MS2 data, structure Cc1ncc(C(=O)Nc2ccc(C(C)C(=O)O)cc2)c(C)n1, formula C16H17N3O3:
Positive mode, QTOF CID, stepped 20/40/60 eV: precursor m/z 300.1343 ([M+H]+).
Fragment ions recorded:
m/z  I(rel)  Annotation
300.1348  100  C16H18N3O3+
259.1084  16
254.1295  33  C15H16N3O+
242.0822  4
213.1031  4
196.0767  3
185.0717  3
135.0563  40  C7H7N2O+
120.0818  4  C8H10N+
107.0612  7  C6H7N2+
94.0298  18
80.0506  3
Ion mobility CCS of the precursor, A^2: 163.9
